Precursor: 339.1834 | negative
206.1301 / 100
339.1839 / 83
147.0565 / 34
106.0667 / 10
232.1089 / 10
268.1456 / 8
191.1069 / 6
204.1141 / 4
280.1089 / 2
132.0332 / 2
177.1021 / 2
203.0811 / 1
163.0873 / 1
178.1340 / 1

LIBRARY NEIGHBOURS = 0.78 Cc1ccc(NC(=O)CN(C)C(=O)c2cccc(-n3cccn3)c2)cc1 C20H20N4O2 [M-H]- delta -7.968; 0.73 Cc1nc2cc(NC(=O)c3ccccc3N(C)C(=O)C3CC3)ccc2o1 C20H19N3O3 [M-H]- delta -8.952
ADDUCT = [M-H]-
CANDIDATE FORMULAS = C13H30Cl2N6 (-0.7 ppm), C19H24N4O2 (+2.2 ppm), C17H23F3N4 (+9.4 ppm); 37 CHNOPSFCl formulas within 10 ppm
FORMULA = C19H24N4O2
SMILES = Cc1ccc(NC(=O)CN(C)C(=O)c2cccnc2NC(C)C)cc1
INSTRUMENT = Bruker timsTOF Pro 2
COLLISION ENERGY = 20 eV
CCS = 187.0
